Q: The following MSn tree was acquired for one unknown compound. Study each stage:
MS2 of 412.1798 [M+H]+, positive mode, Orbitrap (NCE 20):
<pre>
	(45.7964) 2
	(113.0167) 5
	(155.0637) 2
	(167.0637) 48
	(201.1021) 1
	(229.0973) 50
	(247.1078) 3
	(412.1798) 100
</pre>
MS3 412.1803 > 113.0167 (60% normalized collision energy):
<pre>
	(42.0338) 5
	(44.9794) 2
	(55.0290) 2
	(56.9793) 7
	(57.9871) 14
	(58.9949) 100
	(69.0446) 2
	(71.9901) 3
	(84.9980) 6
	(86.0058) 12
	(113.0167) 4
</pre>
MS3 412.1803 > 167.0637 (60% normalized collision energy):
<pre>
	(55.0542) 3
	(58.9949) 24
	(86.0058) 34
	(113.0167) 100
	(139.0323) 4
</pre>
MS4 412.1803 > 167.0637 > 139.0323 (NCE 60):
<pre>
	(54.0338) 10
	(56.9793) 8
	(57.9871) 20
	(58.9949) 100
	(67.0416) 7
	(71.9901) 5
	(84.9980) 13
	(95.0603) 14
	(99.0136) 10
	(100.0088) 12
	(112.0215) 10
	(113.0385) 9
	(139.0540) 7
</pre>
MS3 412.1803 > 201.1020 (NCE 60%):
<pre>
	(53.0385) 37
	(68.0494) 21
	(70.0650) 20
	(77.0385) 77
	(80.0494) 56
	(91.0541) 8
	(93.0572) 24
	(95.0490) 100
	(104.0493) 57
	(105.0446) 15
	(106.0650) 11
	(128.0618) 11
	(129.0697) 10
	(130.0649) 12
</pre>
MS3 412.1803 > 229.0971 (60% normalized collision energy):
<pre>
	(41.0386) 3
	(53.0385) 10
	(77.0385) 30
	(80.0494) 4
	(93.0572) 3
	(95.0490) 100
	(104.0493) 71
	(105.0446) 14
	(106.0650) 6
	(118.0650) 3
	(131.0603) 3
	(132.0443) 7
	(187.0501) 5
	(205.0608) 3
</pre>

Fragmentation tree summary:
C21H26N5O2S+ -(C17H21N3O2)-> C4H5N2S+
C21H26N5O2S+ -(C13H15N3O2)-> C8H11N2S+ -(C2H4)-> C6H7N2S+
C21H26N5O2S+ -(C9H13N3OS)-> C12H13N2O+
C21H26N5O2S+ -(C8H13N3S)-> C13H13N2O2+
Q: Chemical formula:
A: C21H25N5O2S
Q: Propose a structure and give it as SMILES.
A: O=C(NC1CCN(c2nccs2)CC1)c1nn(-c2ccccc2)cc1OCCC
